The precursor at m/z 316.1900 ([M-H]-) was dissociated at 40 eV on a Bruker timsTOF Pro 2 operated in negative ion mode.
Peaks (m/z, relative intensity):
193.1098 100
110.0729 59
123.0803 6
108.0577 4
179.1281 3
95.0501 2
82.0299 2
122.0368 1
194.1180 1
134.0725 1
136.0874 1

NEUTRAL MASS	317.1964
FRAGMENTS	193.1098 C9H13N4O-; 110.0729 C5H8N3-; 108.0577 C5H6N3-
FORMULA	C15H23N7O
SMILES	Cc1cc(NC(=O)CN2CCn3c(nnc3C(C)C)C2)n(C)n1
